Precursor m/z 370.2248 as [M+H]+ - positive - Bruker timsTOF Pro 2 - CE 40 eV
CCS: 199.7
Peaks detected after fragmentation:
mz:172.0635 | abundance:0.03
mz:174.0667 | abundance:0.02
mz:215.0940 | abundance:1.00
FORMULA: C20H27N5O2
PRECURSOR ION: C20H28N5O2+
GROUPS: urea, pyridine, piperidine, pyrazole
SMILES: Cc1cc(C)n(-c2ccc(NC(=O)N3CCCC4(CCOCC4)C3)cn2)n1
